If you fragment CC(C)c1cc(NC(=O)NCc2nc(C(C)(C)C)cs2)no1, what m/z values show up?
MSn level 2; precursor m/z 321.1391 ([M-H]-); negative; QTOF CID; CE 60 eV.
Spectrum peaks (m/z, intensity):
Small (below 5%):
82.0170 [C3H2N2O-],92.0512 [C6H6N-],167.0689 [C7H9N3O2-]
Large (above 30% of base peak):
110.0613 [C6H8NO-],124.0221 [C6H6NS-],125.0301 [C6H7NS-],140.0537 [C7H10NS-]
Collision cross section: 193.5
